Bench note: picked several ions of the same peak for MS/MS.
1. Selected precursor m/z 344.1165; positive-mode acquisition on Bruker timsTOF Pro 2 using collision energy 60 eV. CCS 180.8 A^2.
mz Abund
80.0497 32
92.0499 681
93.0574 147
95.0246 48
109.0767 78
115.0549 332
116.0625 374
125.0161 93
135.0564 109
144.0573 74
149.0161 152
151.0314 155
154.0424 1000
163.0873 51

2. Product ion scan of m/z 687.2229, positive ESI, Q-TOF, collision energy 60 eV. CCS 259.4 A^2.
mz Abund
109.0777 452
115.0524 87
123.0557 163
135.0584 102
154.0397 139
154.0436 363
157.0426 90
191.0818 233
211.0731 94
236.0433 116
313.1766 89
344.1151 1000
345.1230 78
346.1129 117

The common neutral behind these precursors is 343.1092 from 344.1165 as [M+H]+, 343.1078 from 687.2229 as [2M+H]+.
formula: C18H18ClN3O2
fragments: from the [M+H]+ precursor, 154.0424 C8H9ClN+; 151.0314 C9H8Cl+; 116.0625 C9H8+; 115.0549 C9H7+; 92.0499 C6H6N+
smiles: CN1C(=O)CC(C(=O)NCc2cccnc2)C1c1cccc(Cl)c1
